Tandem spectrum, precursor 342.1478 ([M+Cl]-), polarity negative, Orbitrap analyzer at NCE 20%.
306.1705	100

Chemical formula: C17H25NO4
Which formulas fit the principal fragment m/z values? 306.1705 C17H24NO4-
Total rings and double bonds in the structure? 6
Structure, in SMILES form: CC(Oc1cccc(C(C)(C)C)c1)C(=O)N(C)CCC(=O)O
